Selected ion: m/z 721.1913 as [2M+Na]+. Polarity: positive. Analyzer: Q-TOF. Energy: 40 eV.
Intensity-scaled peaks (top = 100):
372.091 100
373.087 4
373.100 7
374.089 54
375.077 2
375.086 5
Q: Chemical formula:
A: C17H20ClN3OS
